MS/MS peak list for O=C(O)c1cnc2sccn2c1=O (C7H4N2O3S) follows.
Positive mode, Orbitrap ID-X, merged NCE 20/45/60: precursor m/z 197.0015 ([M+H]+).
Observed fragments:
86.0032   28
111.0008   13
116.0051   26
125.0104   19
129.0114   98
178.9912   20 "C7H3N2O2S+"
197.0017   100 "C7H5N2O3S+"
